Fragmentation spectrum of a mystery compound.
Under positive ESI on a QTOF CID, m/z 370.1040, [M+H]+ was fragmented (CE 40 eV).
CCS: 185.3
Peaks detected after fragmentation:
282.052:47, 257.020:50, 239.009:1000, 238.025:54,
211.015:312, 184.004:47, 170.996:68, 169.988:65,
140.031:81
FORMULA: C16H17F2N3O3S
SMILES: COCC1CN(C(=O)c2csc(Nc3cc(F)cc(F)c3)n2)CCO1
NAME: N-(3,5-difluorophenyl)-4-[2-(methoxymethyl)morpholine-4-carbonyl]-1,3-thiazol-2-amine
